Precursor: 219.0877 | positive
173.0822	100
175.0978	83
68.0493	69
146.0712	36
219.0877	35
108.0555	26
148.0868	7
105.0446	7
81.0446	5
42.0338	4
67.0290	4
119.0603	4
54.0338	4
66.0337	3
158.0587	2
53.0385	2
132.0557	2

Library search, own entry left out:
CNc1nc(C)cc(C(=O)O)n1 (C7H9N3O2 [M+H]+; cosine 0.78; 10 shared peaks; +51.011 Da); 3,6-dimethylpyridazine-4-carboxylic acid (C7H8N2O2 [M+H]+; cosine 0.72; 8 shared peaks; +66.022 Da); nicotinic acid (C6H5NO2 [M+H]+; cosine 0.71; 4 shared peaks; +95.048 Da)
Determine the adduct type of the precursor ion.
[M+H]+
Elemental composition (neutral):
C10H10N4O2
Formula, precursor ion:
C10H11N4O2+
Write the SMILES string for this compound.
Cc1cnc(-c2ccn(C)n2)nc1C(=O)O
MS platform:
Orbitrap ID-X, MSn scans merged into one pseudo-MS2
Which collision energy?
NCE 20/30/40/60 merged
